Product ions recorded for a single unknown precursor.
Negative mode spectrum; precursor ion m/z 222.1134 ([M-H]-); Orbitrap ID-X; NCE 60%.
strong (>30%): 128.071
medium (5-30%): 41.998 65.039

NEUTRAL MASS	223.1208
FORMULA	C12H17NO3
SMILES	O=C(NC1(C(=O)O)CCCC1)C1CC=CC1
